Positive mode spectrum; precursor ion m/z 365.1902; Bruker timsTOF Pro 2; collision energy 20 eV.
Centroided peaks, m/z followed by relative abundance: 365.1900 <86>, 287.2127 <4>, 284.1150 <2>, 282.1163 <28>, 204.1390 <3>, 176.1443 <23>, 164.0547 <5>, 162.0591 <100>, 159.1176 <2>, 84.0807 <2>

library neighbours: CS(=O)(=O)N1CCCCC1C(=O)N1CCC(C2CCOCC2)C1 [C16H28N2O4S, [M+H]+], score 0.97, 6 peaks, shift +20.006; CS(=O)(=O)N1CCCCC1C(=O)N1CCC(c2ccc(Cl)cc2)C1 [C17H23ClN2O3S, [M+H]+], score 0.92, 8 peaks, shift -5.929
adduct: [M+H]+
neutral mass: 364.1821
candidate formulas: C19H28N2O3S (+2.4 ppm), C17H30F2N2S2 (+3.0 ppm), C19H28F4S (-5.1 ppm); 57 CHNOPSFCl formulas within 10 ppm
formula: C19H28N2O3S
precursor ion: C19H29N2O3S+
smiles: Cc1cc(C)cc(C2CCN(C(=O)C3CCCCN3S(C)(=O)=O)C2)c1
name: 2-[3-(3,5-dimethylphenyl)pyrrolidine-1-carbonyl]-1-methanesulfonylpiperidine
